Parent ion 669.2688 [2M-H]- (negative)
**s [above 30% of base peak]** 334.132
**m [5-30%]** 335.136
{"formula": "C18H17N5O2", "fragments": "334.132 C18H16N5O2-", "instrument": "Bruker timsTOF Pro 2", "collision_energy": "20 eV", "ccs": "250.3"}
